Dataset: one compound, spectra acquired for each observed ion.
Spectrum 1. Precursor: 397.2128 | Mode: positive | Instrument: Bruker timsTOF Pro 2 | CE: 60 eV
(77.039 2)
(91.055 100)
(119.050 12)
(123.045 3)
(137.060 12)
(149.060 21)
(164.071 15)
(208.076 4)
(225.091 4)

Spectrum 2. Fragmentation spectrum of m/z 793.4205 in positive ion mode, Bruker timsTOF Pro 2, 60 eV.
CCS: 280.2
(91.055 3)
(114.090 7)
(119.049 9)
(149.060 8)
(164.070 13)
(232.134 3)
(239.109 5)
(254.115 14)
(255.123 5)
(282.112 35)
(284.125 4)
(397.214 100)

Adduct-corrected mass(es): 396.2055 from 397.2128 as [M+H]+; 396.2066 from 793.4205 as [2M+H]+.
{"formula": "C23H28N2O4", "fragments": "from the [2M+H]+ precursor, 397.214 C23H29N2O4+, 282.112 C17H16NO3+, 164.070 C9H10NO2+, 149.060 C9H9O2+, 119.049 C8H7O+", "smiles": "c1cc(CN2CC(C)OC(C)C2)ccc1C(=O)NCc1ccc2c(c1)OCCO2", "name": "N-[(2,3-dihydro-1,4-benzodioxin-6-yl)methyl]-4-[(2,6-dimethylmorpholin-4-yl)methyl]benzamide"}
